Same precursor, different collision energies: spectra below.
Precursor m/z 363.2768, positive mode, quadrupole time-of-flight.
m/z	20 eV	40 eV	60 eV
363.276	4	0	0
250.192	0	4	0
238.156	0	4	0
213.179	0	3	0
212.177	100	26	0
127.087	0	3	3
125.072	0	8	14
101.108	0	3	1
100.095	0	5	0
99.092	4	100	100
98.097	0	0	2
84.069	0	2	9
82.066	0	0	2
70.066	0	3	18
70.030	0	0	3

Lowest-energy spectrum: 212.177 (C11H22N3O+) on top. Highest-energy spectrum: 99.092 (C5H11N2+) on top.
Precursor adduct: [M+H]+
Assign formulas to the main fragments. 212.177 C11H22N3O+; 125.072 C6H9N2O+; 99.092 C5H11N2+; 70.066 C4H8N+
Give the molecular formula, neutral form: C20H34N4O2
Report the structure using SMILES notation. O=C(CN1CCN(C(=O)NCCC2=CCCCC2)CC1)N1CCCCC1
